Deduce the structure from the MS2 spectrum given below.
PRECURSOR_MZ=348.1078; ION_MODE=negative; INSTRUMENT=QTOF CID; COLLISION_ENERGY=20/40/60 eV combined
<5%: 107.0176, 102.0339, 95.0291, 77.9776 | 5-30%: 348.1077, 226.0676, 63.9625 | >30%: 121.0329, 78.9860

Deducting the [M-H]- adduct from the precursor gives 348.1078 + 1.0073 = 349.1151 Da.
Taking C18H20FNO3S from the 79 candidates at 10 ppm (+0.8 ppm error, RDBE 9).
Here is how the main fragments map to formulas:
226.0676 C14H9FNO-, loss of C4H10O2S
121.0329 C4H9O2S-, loss of C14H10FNO
78.9860 CH3O2S-, loss of C17H16FNO
77.9776 CH2O2S-, loss of C17H17FNO
63.9625 O2S-, loss of C18H19FNO
So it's CC(C)S(=O)(=O)CC(=O)NC(c1ccccc1)c1cccc(F)c1, which fits C18H20FNO3S.
